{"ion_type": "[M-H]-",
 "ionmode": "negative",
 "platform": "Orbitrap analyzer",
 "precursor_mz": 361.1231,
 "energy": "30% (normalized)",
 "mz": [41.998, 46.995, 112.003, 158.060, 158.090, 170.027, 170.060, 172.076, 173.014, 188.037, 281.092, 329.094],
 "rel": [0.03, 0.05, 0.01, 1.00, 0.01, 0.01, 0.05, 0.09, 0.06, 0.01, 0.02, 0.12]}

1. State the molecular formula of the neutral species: C18H22N2O4S
2. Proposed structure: C(=O)(Cn1cc(C(C)=O)c2ccccc21)NC(CCSC)C(=O)OC
